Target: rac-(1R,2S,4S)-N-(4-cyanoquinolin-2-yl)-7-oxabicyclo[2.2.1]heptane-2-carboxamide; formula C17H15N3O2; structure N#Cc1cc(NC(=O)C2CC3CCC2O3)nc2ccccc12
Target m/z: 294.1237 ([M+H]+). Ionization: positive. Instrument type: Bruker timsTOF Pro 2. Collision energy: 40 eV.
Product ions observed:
77.0390 16 C6H5+
79.0547 33 C6H7+
81.0338 20 C5H5O+
83.0496 2 C5H7O+
95.0495 3 C6H7O+
97.0653 13 C6H9O+
107.0497 5 C7H7O+
125.0603 2 C7H9O2+
153.0451 50 C10H5N2+
170.0716 100 C10H8N3+
171.0557 4 C10H7N2O+
196.0513 58 C11H6N3O+
248.1190 4 C16H14N3+
